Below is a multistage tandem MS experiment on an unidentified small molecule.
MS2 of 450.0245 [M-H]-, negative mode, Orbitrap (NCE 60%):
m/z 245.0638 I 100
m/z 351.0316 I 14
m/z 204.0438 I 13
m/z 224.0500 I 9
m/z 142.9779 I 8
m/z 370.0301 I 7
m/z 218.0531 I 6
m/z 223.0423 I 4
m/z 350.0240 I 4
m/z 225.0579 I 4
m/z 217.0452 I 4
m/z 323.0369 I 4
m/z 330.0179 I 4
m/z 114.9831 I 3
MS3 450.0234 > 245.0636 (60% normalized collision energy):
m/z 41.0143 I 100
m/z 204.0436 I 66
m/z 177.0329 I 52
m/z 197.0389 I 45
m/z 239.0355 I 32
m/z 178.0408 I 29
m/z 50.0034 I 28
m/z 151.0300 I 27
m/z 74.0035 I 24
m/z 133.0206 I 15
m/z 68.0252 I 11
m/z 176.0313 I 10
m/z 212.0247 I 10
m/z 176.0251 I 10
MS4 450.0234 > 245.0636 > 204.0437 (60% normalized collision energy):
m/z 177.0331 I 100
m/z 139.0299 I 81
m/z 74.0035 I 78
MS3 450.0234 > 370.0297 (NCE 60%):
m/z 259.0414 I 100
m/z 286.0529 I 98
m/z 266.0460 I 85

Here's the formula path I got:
C18H11ClF2N5O3S- -(C6H4ClNO3S)-> C12H7F2N4- -(F2H3)-> C12H4N4-
- Which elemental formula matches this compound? C18H12ClF2N5O3S
- Ontology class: Organoheterocyclic compounds > Pyridines and derivatives > Pyridinesulfonamides
- Give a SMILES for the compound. COc1ncc(Cl)cc1S(=O)(=O)Nc1ccc(F)c(C#Cc2cnc(N)nc2)c1F
- Identify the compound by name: GCN2iB
